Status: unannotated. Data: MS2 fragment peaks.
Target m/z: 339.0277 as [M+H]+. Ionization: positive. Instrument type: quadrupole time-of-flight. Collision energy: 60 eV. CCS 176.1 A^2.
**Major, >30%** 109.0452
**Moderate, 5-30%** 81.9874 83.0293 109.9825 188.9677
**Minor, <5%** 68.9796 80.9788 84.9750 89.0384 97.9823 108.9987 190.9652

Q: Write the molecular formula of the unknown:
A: C14H11FN2O3S2
Q: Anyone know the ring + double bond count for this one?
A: 10
Q: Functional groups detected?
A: benzene ring; thiophene; aryl fluoride
Q: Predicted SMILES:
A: CS(=O)(=O)c1cc(-c2nc(Cc3ccccc3F)no2)cs1
